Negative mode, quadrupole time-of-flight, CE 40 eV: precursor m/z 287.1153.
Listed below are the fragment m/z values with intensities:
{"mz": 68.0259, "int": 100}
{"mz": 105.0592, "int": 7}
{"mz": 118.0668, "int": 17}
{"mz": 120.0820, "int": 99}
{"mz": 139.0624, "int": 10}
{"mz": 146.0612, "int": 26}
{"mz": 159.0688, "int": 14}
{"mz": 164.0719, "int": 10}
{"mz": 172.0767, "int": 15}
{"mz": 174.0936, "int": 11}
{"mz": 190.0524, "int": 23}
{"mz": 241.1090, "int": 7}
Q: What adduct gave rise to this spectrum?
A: [M-H]-
Q: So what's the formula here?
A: C14H16N4O3
Q: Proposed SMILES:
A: CC(C(=O)Nc1cccc(CCC(=O)O)c1)n1cncn1
